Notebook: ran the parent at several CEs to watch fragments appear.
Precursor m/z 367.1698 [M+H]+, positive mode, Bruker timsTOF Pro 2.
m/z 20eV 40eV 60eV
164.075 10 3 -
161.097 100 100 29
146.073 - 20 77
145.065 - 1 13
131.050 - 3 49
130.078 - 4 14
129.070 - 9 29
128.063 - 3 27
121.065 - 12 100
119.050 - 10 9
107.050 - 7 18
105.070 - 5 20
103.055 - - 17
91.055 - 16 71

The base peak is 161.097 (C11H13O+) when the collision energy is low and 121.065 (C8H9O+) when it is high.
FRAGMENTS: 161.097 C11H13O+, 146.073 C10H10O+, 145.065 C10H9O+, 131.050 C9H7O+, 130.078 C10H10+, 129.070 C10H9+, 128.063 C10H8+, 121.065 C8H9O+
FORMULA: C18H26N2O4S
SMILES: C(=O)(NC(c1ccc(OC)cc1)C1CC1)N(CCS(C)(=O)=O)C1CC1
